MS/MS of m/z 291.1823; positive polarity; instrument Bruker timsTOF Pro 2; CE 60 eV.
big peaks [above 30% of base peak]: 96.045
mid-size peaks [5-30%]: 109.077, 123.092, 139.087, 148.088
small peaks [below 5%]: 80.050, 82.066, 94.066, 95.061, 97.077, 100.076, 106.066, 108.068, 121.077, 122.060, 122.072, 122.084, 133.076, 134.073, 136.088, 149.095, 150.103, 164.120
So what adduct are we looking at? [M+H]+. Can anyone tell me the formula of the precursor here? C15H23N4O2+. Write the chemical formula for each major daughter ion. 148.088 C8H10N3+, 139.087 C7H11N2O+, 123.092 C7H11N2+, 109.077 C6H9N2+, 100.076 C5H10NO+, 97.077 C5H9N2+, 96.045 C5H6NO+. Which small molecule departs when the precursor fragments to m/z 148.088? C7H13NO2. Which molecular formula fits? C15H22N4O2. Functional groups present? tertiary amine, morpholine, pyrazole. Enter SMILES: Cc1cnc(Cn2nc(C)c(C3COCCN3C)c2C)o1. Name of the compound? 3-{3,5-dimethyl-1-[(5-methyl-1,3-oxazol-2-yl)methyl]-1H-pyrazol-4-yl}-4-methylmorpholine.
